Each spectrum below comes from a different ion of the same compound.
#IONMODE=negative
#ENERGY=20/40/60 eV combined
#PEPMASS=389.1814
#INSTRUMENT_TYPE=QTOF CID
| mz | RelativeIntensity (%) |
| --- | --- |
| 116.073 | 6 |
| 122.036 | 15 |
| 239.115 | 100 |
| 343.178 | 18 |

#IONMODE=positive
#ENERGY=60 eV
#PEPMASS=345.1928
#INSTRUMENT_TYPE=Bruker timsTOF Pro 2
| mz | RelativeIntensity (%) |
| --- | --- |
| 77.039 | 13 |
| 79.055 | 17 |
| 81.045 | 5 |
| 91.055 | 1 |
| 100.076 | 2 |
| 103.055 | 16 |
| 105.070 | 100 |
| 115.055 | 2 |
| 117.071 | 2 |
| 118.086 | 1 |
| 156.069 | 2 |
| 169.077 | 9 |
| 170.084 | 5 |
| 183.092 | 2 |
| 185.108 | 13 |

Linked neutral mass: 344.1832 from 389.1814 as [M+HCOO]-, 344.1855 from 345.1928 as [M+H]+
Formula	C18H24N4O3
Fragments	from the [M+H]+ precursor, 185.108 C12H13N2+, 105.070 C8H9+, 103.055 C8H7+, 79.055 C6H7+, 77.039 C6H5+
Name	(2S,4S)-4-hydroxy-2-(hydroxymethyl)-N-{[1-(2-phenylethyl)-1H-imidazol-2-yl]methyl}pyrrolidine-1-carboxamide
Smiles	O=C(NCc1nccn1CCc1ccccc1)N1CC(O)CC1CO
